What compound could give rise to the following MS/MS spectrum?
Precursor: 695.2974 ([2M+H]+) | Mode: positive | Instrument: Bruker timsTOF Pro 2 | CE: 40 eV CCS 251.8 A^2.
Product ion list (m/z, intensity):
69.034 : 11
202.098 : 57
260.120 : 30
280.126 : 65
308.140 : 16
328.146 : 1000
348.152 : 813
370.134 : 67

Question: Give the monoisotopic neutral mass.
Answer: 347.1445
Question: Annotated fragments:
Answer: 348.152 C18H20F2N3O2+; 328.146 C18H19FN3O2+
Question: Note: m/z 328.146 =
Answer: C18H19FN3O2+
Question: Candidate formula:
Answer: C18H19F2N3O2
Question: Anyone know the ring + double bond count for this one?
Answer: 10
Question: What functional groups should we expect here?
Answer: amide, benzene ring
Question: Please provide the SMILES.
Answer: O=C(CC1CCCC1(F)F)Nc1cccc(-c2noc(C3CC3)n2)c1
